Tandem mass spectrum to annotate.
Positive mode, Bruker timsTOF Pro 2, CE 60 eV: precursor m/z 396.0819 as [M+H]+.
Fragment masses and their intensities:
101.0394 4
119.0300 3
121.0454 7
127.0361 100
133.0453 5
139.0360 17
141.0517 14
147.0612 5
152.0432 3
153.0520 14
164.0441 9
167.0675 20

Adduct [M+H]+ -> M = 396.0819 - 1.0073 = 395.0746 Da
Mass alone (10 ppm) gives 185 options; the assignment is C19H16ClF2NO4, error +2.6 ppm, RDBE 11.
With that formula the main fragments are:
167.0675 C10H9F2+, loss of C9H8ClNO4
153.0520 C9H7F2+, loss of C10H10ClNO4
141.0517 C8H7F2+, loss of C11H10ClNO4
139.0360 C8H5F2+, loss of C11H12ClNO4
127.0361 C7H5F2+, loss of C12H12ClNO4
Conclusion: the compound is O=C(Nc1cc2c(cc1Cl)OCO2)C1(c2ccc(F)cc2F)CCOCC1, formula C19H16ClF2NO4.
